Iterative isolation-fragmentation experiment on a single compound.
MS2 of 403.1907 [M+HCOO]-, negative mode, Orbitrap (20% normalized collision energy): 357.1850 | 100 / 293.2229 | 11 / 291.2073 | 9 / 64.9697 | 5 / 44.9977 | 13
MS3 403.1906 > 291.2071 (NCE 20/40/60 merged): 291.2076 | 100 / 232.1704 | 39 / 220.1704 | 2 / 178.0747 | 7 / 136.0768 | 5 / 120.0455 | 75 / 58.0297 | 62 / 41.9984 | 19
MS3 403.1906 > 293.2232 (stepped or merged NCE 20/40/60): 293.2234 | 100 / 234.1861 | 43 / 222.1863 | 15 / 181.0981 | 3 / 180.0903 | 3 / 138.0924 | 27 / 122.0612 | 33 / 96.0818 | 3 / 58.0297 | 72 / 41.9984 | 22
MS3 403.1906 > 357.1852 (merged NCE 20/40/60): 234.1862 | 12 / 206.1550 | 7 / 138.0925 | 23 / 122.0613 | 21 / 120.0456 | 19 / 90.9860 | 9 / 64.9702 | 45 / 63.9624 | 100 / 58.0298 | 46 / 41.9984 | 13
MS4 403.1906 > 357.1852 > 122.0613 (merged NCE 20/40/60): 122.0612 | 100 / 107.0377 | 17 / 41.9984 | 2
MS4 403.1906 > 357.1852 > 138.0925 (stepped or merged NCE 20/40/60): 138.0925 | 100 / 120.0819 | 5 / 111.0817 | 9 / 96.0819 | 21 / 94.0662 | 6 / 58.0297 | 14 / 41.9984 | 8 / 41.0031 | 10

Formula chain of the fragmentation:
C18H31N2O6S- -(CH4O4S)-> C17H27N2O2-
C18H31N2O6S- -(CH2O4S)-> C17H29N2O2-
C18H31N2O6S- -(CH2O2)-> C17H29N2O4S- -(C10H21NO3S)-> C7H8NO-
C18H31N2O6S- -(CH2O2)-> C17H29N2O4S- -(C9H17NO3S)-> C8H12NO-
1. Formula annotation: C17H30N2O4S
2. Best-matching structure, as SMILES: CC(=O)N1CC2(C1)C(C(=O)NC(C)(C)CC(C)(C)C)CCS2(=O)=O
